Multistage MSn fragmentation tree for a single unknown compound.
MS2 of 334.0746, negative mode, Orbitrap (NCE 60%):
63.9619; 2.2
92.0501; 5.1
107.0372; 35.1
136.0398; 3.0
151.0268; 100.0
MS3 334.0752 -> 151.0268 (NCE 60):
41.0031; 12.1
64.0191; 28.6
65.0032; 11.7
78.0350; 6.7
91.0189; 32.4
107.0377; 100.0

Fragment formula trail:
C16H16NO5S- -(C9H11O2S)-> C7H5NO3-
1. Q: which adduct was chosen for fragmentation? [M-H]-
2. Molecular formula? C16H17NO5S
3. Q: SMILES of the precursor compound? COc1ccc(C(=O)O)cc1NS(=O)(=O)CCc1ccccc1
4. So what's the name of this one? 4-methoxy-3-(2-phenylethanesulfonamido)benzoic acid
